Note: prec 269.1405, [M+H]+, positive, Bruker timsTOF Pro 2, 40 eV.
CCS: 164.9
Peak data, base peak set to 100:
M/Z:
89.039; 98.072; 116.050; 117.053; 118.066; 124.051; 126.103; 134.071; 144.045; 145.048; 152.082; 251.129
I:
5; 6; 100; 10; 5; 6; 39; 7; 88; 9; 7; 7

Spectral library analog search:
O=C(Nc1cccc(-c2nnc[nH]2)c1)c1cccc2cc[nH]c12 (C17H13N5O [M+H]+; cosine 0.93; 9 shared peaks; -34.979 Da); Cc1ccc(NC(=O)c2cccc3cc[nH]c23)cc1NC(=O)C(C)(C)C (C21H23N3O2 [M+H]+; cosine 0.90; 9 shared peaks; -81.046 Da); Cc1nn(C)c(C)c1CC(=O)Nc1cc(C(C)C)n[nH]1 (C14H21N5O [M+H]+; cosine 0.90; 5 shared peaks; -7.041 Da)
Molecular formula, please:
C15H16N4O
Give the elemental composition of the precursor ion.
C15H17N4O+
Give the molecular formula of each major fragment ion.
152.082 C7H10N3O+; 144.045 C9H6NO+; 134.071 C7H8N3+; 126.103 C6H12N3+; 116.050 C8H6N+
Structure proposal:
CCc1[nH]nc(NC(=O)c2cccc3cc[nH]c23)c1C
